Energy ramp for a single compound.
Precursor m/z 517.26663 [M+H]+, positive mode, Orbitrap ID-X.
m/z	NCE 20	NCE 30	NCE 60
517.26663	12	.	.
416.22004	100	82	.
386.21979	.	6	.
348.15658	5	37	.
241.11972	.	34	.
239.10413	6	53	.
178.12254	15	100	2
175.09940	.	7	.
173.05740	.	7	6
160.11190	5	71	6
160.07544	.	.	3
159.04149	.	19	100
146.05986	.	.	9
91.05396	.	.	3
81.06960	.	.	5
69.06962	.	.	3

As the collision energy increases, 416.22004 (C25H29F3NO+) gives way to 159.04149 (C8H6F3+) as the dominant ion.
Fragments	416.22004 C25H29F3NO+; 348.15658 C20H21F3NO+; 241.11972 C14H16F3+; 239.10413 C14H14F3+; 178.12254 C11H16NO+; 160.11190 C11H14N+; 159.04149 C8H6F3+
Formula	C29H35F3N2O3
Class	Benzene and substituted derivatives / Trifluoromethylbenzenes
Smiles	CCc1cc(C(C)=NOCc2ccc(C3CCCCC3)c(C(F)(F)F)c2)ccc1CN1CC(C(=O)O)C1
Name	Siponimod
